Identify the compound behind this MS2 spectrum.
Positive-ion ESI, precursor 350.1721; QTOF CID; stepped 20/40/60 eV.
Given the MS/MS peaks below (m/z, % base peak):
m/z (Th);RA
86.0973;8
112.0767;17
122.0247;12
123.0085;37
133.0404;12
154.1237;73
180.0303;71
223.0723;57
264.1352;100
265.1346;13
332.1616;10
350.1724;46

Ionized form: [M+H]+. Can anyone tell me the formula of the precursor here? C17H24N3O5+. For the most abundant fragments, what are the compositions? 264.1352 C13H18N3O3+, 180.0303 C8H6NO4+, 154.1237 C9H16NO+. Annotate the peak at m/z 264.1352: C13H18N3O3+. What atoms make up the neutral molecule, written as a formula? C17H23N3O5. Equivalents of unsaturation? 8. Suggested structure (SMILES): c1(C(=O)N2CCN(CCC)C(=O)C2(C)C)cccn(CC(=O)O)c1=O. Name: 2-[3-(2,2-dimethyl-3-oxo-4-propylpiperazine-1-carbonyl)-2-oxo-1,2-dihydropyridin-1-yl]acetic acid.
